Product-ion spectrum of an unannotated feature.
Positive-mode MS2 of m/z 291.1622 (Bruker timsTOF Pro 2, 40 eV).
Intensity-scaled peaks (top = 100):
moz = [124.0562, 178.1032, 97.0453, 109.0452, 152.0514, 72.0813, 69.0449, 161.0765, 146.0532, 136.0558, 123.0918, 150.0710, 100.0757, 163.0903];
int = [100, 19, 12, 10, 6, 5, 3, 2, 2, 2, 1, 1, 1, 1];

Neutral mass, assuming [M+H]+: 291.1622 - 1.0073 = 290.1549 Da.
Formula: C15H19FN4O, +2.2 ppm, RDBE 8 (one of 17 candidates at 10 ppm).
Annotated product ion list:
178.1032 C11H13FN+, loss of C4H7N3O
152.0514 C8H7FNO+, loss of C7H13N3
124.0562 C7H7FN+, loss of C8H13N3O
109.0452 C7H6F+, loss of C8H14N4O; fluorobenzyl
97.0453 C6H6F+, loss of C9H14N4O
72.0813 C4H10N+, loss of C11H10FN3O
Solution: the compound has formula C15H19FN4O and SMILES CC(NC(C(N)=O)c1ccc(F)cc1)C(C)n1cccn1.
